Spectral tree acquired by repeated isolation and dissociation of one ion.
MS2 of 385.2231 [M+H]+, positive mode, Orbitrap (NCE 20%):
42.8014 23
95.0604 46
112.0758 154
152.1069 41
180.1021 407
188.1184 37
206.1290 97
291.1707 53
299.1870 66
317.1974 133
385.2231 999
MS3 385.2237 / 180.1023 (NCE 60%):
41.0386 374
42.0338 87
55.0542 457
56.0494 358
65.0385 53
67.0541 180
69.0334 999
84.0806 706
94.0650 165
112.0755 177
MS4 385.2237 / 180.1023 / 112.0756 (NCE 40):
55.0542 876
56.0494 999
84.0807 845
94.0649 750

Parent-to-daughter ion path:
C21H29N4O3+, minus C11H15N3O gives C10H14NO2+, minus C4H4O gives C6H10NO+
Question: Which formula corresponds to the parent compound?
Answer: C21H28N4O3
Question: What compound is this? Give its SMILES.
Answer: O=C(Nc1ccccn1)C1CCN(C(=O)C2CCN(C(=O)C3CC3)CC2)CC1
